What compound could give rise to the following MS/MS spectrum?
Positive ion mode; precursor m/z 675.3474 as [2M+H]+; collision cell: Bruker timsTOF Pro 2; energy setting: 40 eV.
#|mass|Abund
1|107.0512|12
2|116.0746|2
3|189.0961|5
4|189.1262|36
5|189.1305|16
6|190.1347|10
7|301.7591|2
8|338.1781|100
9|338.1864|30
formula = C18H27NO3S
smiles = c1c(CNC2CCCS(=O)(=O)C2)cccc1OC1CCCCC1
